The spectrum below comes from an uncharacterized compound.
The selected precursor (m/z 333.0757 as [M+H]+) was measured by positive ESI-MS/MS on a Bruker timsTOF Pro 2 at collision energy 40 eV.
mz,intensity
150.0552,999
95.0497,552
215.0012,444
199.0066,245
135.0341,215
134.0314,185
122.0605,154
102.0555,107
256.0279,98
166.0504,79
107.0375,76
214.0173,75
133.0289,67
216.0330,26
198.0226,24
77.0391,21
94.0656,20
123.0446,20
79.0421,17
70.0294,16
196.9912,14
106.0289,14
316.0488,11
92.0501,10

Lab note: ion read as [M+H]+, so M = 333.0757 - 1.0073 = 332.0684 Da.
Elemental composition C12H16N2O7S (+1.8 ppm, RDBE 6), picked from 99 formulas within 10 ppm.
Explaining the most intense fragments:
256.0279 C10H10NO5S+, loss of C2H7NO2
214.0173 C8H8NO4S+, loss of C4H9NO3
199.0066 C8H7O4S+, loss of C4H10N2O3
150.0552 C8H8NO2+, loss of C4H9NO5S
133.0289 C8H5O2+, loss of C4H12N2O5S
122.0605 C7H8NO+, loss of C5H9NO6S
107.0375 C6H5NO+, loss of C6H12NO6S
102.0555 C4H8NO2+, loss of C8H9NO5S
Bond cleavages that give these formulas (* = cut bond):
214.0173 *S(=O)(=O)c1ccc(OC)c(C(N)=O)c1
199.0066 *C(=O)c1cc(S(*)(=O)=O)ccc1OC
150.0552 *c1ccc(OC)c(C(N)=O)c1
133.0289 *C(=O)c1cc(*)ccc1OC
The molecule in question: methyl (2S)-2-(3-carbamoyl-4-methoxybenzenesulfonamido)-3-hydroxypropanoate (C12H16N2O7S), SMILES COC(=O)C(CO)NS(=O)(=O)c1ccc(OC)c(C(N)=O)c1.
